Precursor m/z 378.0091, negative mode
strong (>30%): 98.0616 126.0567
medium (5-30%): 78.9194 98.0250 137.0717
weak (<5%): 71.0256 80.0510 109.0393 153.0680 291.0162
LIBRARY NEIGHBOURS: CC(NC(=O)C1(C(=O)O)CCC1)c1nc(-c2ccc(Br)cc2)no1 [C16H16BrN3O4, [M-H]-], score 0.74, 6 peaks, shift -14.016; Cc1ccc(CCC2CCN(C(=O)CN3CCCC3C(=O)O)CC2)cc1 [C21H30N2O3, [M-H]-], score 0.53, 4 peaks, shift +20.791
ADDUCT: [M-H]-
NEUTRAL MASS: 379.0168
FORMULA: C15H14BrN3O4
PRECURSOR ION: C15H13BrN3O4-
FRAGMENTS: 126.0567 C6H8NO2-; 98.0616 C5H8NO-; 78.9194 Br-
DIAGNOSTIC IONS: 78.9194 = bromide
SMILES: O=C(O)C1(C(=O)NCc2nc(-c3cccc(Br)c3)no2)CCC1
INSTRUMENT: Bruker timsTOF Pro 2
COLLISION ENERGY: 40 eV
CCS: 188.8
